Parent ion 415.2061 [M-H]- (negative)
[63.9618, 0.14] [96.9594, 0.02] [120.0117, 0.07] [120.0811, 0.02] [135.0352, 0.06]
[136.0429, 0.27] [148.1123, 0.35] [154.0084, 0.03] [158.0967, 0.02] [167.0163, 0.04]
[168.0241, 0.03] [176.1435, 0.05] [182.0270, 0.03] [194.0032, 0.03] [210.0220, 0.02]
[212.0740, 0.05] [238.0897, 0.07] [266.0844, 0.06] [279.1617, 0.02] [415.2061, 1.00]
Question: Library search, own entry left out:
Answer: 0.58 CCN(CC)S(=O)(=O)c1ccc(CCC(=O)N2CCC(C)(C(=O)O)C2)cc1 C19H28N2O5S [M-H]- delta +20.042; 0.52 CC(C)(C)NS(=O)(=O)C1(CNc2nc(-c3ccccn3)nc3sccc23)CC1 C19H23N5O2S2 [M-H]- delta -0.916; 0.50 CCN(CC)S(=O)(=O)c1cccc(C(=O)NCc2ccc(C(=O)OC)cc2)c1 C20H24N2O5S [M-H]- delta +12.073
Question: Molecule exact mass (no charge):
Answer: 416.2134
Question: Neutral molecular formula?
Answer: C23H32N2O3S
Question: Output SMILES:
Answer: c1ccc(CC)c(NC(=O)CCc2ccc(S(=O)(=O)NC(C)(C)C)cc2)c1CC
Question: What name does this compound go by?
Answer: 3-{4-[(tert-butylamino)sulfonyl]phenyl}-N-(2,6-diethylphenyl)propanamide
Question: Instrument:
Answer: Orbitrap ID-X
Question: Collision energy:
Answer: stepped or merged NCE 20/60
